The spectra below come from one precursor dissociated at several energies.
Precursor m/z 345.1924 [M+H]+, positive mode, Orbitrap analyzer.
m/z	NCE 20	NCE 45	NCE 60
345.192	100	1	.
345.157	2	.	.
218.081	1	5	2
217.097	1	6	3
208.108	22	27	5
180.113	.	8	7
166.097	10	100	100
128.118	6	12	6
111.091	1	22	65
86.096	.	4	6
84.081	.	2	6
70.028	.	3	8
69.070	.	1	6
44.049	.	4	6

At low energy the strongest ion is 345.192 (C18H25N4O3+), but at high energy 166.097 (C8H12N3O+) outgrows it.
Formula: C18H24N4O3
Smiles: CCOc1ccc(NC(=O)C2CC(=O)NC(N3CCCCC3)=N2)cc1
